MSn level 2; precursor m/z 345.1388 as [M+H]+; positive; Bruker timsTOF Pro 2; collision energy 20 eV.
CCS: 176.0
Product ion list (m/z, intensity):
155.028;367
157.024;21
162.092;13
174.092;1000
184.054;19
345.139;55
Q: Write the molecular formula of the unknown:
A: C17H20N4O2S
Q: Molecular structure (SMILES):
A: CNc1snc(C)c1C(=O)NCc1ccc(N2CCCC2=O)cc1
